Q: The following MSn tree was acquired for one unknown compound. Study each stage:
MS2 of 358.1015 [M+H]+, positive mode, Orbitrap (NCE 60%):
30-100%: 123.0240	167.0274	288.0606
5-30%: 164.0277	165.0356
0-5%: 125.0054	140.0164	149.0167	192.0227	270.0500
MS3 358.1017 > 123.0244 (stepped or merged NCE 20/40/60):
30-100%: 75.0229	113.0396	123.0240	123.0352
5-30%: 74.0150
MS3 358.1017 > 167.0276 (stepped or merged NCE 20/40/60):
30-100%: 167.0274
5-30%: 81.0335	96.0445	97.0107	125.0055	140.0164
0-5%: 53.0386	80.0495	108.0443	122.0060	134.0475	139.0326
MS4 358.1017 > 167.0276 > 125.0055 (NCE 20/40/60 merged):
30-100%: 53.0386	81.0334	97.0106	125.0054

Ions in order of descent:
C18H17FN3O2S+ -(C11H13N3OS)-> C7H4FO+
Top-ranked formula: C18H16FN3O2S. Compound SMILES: CCCC(=O)Nc1nc2ccc(NC(=O)c3ccccc3F)cc2s1.
